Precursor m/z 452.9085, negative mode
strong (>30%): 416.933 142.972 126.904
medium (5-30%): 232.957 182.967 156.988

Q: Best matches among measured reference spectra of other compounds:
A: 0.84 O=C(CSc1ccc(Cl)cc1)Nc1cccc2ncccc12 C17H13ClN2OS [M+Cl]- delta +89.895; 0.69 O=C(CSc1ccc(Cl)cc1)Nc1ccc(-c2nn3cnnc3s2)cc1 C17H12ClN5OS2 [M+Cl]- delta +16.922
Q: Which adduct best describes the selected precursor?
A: [M+Cl]-
Q: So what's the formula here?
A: C14H12ClIN2OS
Q: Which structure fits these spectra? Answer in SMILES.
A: Cc1cc(I)cnc1NC(=O)CSc1ccc(Cl)cc1
Q: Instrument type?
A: Orbitrap ID-X
Q: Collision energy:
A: merged NCE 15/20/60
